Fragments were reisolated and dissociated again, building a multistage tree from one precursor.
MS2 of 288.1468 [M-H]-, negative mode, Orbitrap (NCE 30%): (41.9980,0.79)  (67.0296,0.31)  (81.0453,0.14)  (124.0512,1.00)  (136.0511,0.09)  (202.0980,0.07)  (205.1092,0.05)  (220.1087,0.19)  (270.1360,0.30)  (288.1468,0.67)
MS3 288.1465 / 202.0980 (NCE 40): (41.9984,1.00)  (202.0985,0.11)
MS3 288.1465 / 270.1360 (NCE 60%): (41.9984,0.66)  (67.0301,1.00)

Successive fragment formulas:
C14H18N5O2-, minus C3H6N2O gives C11H12N3O-
C14H18N5O2-, minus H2O gives C14H16N5O-
Q: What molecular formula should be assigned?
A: C14H19N5O2
Q: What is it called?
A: rac-2-{[(1R,2R)-2-hydroxy-4-[(1H-pyrazol-1-yl)methyl]cyclopentyl]amino}-6-methylpyrimidin-4-ol
Q: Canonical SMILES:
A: Cc1cc(=O)[nH]c(NC2CC(Cn3cccn3)CC2O)n1
